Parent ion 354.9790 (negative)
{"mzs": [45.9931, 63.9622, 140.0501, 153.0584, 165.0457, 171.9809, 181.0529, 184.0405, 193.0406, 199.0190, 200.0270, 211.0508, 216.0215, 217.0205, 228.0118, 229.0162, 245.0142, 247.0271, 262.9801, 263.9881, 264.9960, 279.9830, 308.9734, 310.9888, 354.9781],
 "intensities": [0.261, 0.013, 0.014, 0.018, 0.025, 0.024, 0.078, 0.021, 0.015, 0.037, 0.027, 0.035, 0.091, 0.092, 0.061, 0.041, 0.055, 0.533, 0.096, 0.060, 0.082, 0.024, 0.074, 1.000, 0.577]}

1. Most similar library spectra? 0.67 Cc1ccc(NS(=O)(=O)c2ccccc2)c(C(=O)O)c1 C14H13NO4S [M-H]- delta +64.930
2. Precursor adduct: [M-H]-
3. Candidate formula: C13H9ClN2O6S
4. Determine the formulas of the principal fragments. 310.9888 C12H8ClN2O4S-, 308.9734 C12H6ClN2O4S-, 264.9960 C12H8ClNO2S-, 263.9881 C12H7ClNO2S-, 228.0118 C12H6NO2S-, 45.9931 NO2-
5. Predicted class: Benzenoids > Benzene and substituted derivatives > Sulfanilides
6. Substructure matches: carboxylic acid; aniline nitrogen; nitro; sulfonamide; benzene ring; aryl chloride
7. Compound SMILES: O=C(O)c1ccccc1NS(=O)(=O)c1ccc(Cl)c([N+](=O)[O-])c1
8. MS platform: Orbitrap ID-X
9. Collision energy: 30% (normalized)
